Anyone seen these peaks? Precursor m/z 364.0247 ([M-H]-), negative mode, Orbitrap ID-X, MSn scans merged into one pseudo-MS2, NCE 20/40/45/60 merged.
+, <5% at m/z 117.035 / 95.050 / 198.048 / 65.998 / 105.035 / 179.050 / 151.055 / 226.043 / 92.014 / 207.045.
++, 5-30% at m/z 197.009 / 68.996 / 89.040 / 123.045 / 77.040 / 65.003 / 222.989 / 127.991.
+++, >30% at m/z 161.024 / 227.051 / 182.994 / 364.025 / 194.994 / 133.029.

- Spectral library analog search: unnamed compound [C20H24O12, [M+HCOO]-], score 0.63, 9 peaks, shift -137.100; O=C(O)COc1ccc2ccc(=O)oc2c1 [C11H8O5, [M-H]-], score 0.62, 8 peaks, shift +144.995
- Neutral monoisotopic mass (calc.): 365.0310
- Anyone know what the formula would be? C14H12Cl2F3N3O
- Annotated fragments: 222.989 C7H3ClF3N2O-, 197.009 C6H5ClF3N2-, 194.994 C6H3ClF3N2-, 182.994 C5H3ClF3N2-, 117.035 C8H5O-, 89.040 C7H5-, 77.040 C6H5-, 68.996 CF3-
- Inferred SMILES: Cc1cccc(NC(=O)Cn2nc(C(F)(F)F)c(Cl)c2C)c1Cl
- Compound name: N-(2-chloro-3-methylphenyl)-2-[4-chloro-5-methyl-3-(trifluoromethyl)-1H-pyrazol-1-yl]acetamide
